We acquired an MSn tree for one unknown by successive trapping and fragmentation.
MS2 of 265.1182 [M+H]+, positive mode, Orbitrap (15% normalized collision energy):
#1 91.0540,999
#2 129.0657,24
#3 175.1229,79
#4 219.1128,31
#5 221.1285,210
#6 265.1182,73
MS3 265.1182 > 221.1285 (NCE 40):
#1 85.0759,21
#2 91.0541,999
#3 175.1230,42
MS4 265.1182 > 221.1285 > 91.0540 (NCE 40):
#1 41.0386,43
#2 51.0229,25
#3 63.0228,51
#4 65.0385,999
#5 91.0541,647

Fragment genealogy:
C13H17N2O4+ -(CO2)-> C12H17N2O2+ -(C5H10N2O2)-> C7H7+
Molecular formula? C13H16N2O4. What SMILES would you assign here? O=C(O)C1CN(C(=O)OCc2ccccc2)CCN1.
